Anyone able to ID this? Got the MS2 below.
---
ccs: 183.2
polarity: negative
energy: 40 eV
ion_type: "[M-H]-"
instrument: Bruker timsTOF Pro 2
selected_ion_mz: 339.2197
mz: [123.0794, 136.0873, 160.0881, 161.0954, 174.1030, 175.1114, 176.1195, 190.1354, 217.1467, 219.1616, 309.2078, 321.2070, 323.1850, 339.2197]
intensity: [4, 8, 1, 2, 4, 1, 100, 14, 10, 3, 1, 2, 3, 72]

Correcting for [M-H]-, the parent compound comes out at 339.2197 + 1.0073 = 340.2270 Da.
Mass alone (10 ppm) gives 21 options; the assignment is C20H28N4O, error +2.0 ppm, RDBE 9.
So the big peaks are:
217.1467 C12H17N4-, loss of C8H10O
190.1354 C11H16N3-, loss of C9H11NO
176.1195 C10H14N3-, loss of C10H13NO
174.1030 C10H12N3-, loss of C10H15NO
136.0873 C7H10N3-, loss of C13H17NO
Possible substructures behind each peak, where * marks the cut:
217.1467 *N1CC(c2nc(C(C)C)n[nH]2)C(C2CC2)C1
176.1195 *C(c1nc(C(C)C)n[nH]1)C(*)C1CC1
174.1030 *C(c1nc(C(C)C)n[nH]1)C(*)C1CC1
136.0873 *CC(*)c1nc(C(C)C)n[nH]1
Annotated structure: (4-{[(3R,4R)-3-cyclopropyl-4-[3-(propan-2-yl)-1H-1,2,4-triazol-5-yl]pyrrolidin-1-yl]methyl}phenyl)methanol (C20H28N4O), [nH]1nc(C(C)C)nc1C1CN(Cc2ccc(CO)cc2)CC1C1CC1
